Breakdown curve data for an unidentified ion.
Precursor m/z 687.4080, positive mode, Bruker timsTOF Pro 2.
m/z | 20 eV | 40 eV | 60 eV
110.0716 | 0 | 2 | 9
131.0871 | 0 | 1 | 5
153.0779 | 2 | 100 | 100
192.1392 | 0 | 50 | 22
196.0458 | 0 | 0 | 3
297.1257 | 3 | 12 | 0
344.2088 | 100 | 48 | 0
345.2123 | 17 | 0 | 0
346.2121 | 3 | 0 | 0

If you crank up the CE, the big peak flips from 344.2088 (C18H26N5O2+) to 153.0779 (C6H9N4O+).
ADDUCT	[2M+H]+
FORMULA	C18H25N5O2
SMILES	C(Cc1ccccc1)C1CN(C(=O)NCc2nncn2CC)CCO1
